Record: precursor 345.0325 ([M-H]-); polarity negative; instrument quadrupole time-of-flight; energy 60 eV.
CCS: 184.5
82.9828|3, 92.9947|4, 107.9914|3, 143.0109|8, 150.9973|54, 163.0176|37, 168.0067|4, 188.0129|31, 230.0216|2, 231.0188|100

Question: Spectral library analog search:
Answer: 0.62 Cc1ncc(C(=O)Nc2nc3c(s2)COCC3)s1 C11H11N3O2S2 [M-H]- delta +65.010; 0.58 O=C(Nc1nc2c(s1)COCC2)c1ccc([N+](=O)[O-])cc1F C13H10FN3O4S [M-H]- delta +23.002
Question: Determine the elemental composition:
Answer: C14H10F4N2O2S
Question: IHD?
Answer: 9
Question: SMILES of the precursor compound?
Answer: O1CCc2nc(NC(=O)c3ccc(F)c(C(F)(F)F)c3)sc2C1
